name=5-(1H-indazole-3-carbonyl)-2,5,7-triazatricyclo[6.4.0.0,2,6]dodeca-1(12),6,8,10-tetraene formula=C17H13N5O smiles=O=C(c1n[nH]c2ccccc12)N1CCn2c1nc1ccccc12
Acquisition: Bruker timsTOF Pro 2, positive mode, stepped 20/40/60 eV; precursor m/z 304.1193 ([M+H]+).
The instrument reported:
89.039 3
90.035 17
117.046 10
119.061 5
145.040 72
160.088 48
304.120 100
CCS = 166.9
